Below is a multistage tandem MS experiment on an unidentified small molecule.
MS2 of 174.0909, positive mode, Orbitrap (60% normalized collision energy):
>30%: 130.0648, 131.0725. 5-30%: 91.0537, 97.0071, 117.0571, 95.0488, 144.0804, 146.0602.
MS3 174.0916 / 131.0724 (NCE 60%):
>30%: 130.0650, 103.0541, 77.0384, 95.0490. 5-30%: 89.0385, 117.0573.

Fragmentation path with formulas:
C11H12NO+, minus C2H3O gives C9H9N+
- Identify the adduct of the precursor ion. [M+H-H2O]+
- Which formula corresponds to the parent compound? C11H13NO2
- Candidate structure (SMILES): CN1CC(C(=O)O)Cc2ccccc21
